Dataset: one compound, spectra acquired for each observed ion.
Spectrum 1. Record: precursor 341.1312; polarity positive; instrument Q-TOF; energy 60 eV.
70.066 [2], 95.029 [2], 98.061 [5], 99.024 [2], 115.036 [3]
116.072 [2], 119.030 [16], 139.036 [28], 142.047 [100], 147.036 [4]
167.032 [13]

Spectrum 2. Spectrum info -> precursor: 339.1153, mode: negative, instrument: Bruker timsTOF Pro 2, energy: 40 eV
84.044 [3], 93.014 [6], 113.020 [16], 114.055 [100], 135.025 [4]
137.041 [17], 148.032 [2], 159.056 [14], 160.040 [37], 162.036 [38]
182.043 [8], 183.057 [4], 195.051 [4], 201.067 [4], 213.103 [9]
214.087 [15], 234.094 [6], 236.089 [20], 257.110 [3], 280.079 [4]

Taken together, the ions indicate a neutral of 340.1239 from 341.1312 as [M+H]+; 340.1226 from 339.1153 as [M-H]-.
{"formula": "C16H18F2N2O4", "fragments": "from the [M+H]+ precursor, 167.032 C9H5F2O+, 142.047 C7H6F2N+, 139.036 C8H5F2+, 115.036 C6H5F2+, 98.061 C5H8NO+", "smiles": "CC(=O)NC(CC(=O)N1CCC(C(=O)O)C1)c1c(F)cccc1F", "name": "1-[3-(2,6-difluorophenyl)-3-acetamidopropanoyl]pyrrolidine-3-carboxylic acid"}
